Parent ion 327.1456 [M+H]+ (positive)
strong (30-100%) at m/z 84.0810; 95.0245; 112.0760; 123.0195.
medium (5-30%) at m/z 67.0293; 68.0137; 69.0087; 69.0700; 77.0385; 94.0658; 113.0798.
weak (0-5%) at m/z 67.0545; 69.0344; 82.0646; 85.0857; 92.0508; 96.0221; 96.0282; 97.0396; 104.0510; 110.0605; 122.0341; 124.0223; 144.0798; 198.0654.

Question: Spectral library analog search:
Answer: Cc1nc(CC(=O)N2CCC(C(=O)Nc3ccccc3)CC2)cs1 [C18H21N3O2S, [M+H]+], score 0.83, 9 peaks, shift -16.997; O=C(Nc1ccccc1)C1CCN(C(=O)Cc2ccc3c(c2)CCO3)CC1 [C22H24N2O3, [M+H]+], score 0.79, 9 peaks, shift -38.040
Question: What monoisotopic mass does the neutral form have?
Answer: 326.1379
Question: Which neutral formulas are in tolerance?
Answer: C17H18N4O3 (+1.3 ppm), C13H22F3N2O2P (+3.8 ppm), C12H27ClN4S2 (+5.4 ppm), C14H24F2O4S (+6.1 ppm), C10H23N4O6P (+8.6 ppm); 46 CHNOPSFCl formulas within 10 ppm
Question: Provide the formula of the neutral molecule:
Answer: C17H18N4O3
Question: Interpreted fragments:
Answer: 123.0195 C5H3N2O2+, 112.0760 C6H10NO+, 95.0245 C4H3N2O+
Question: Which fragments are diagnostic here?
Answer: 84.0810 = tetrahydropyridinium (piperidine type), 77.0385 = phenyl
Question: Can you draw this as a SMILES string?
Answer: O=C(Nc1ccccc1)C1CCCN(C(=O)c2ccc(=O)[nH]n2)C1
Question: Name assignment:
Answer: 1-(6-oxo-1,6-dihydropyridazine-3-carbonyl)-N-phenylpiperidine-3-carboxamide
Question: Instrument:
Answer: Bruker timsTOF Pro 2
Question: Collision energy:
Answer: 60 eV
Question: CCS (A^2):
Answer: 178.5
